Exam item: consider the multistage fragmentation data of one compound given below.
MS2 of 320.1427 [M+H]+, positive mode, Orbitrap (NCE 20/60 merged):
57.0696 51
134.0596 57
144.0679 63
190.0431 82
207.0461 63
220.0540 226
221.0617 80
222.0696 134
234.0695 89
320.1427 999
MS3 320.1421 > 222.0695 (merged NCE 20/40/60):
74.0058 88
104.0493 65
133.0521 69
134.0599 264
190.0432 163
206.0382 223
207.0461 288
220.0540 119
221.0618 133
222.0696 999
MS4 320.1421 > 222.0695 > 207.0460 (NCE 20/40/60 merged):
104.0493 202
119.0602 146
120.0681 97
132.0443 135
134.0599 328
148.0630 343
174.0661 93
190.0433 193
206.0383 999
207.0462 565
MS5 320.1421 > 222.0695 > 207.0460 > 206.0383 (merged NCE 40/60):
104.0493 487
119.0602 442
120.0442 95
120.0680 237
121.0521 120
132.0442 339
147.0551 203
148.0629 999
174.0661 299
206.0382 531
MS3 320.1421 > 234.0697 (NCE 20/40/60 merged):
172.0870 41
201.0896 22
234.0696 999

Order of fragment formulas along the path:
C16H22N3O2S+ -(C6H10O)-> C10H12N3OS+ -(CH3)-> C9H9N3OS+ -(H)-> C9H8N3OS+
C16H22N3O2S+ -(C5H10O)-> C11H12N3OS+
Question: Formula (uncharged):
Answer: C16H21N3O2S
Question: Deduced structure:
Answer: COc1ccccc1-c1nnc(SCC(=O)C(C)(C)C)n1C
